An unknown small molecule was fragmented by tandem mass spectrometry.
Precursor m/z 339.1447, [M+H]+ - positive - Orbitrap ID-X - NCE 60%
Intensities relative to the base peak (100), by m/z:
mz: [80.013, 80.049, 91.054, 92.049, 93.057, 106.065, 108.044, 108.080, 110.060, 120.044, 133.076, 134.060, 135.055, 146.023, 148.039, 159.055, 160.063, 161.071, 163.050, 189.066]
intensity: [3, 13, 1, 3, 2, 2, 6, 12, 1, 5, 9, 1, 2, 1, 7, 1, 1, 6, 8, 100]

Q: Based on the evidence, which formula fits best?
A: C18H18N4O3
Q: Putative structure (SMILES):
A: c1ccc(-c2ccc(=O)n(CCNC(=O)Nc3cccc(C)c3)n2)o1
